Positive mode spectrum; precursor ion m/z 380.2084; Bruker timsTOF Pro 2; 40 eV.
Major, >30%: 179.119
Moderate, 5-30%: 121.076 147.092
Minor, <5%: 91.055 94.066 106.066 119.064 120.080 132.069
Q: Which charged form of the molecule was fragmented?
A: [M+H]+
Q: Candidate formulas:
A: C13H27ClFN9O (0.0 ppm), C21H25N5O2 (+0.8 ppm), C19H24F3N5 (+7.2 ppm); 43 CHNOPSFCl formulas within 10 ppm
Q: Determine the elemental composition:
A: C21H25N5O2
Q: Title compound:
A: 1-benzyl-N-[2-(2-methoxyethyl)-4,5,6,7-tetrahydro-2H-indazol-7-yl]-1H-pyrazole-4-carboxamide
Q: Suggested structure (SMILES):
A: C1CCC(NC(=O)c2cnn(Cc3ccccc3)c2)c2nn(CCOC)cc21
